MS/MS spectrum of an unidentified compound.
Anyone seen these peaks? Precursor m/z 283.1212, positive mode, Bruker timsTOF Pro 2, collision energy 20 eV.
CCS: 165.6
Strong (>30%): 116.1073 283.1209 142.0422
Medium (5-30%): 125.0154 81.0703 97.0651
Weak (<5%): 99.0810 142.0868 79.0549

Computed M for [M+H]+: 283.1212 - 1.0073 = 282.1139
Formula: C14H19ClN2O2, +1.5 ppm, RDBE 6 (one of 27 candidates at 10 ppm).
With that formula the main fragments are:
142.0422 C7H9ClN+, loss of C7H11NO2
125.0154 C7H6Cl+, loss of C7H14N2O2; chlorobenzyl
116.1073 C6H14NO+, loss of C8H6ClNO
99.0810 C6H11O+, loss of C8H9ClN2O
97.0651 C6H9O+, loss of C8H11ClN2O
81.0703 C6H9+, loss of C8H11ClN2O2
Result: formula C14H19ClN2O2, SMILES C(=O)(NCc1cccc(Cl)c1)NCC1CCCOC1
Stereochemistry: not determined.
